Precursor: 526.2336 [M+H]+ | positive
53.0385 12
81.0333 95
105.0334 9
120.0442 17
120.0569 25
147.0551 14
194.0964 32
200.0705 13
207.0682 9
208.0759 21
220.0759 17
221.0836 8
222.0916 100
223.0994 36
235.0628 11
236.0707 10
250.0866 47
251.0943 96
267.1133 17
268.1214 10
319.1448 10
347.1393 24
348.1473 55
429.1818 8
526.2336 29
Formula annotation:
C31H31N3O5
What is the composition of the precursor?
C31H32N3O5+
What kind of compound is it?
Benzodiazines
Deduced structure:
COc1ccc(C2Nc3ccccc3C(=O)N2Cc2ccco2)cc1COc1c(C)cc(NC(C)=O)cc1C
MS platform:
Orbitrap ID-X
CE:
merged NCE 20/30/60
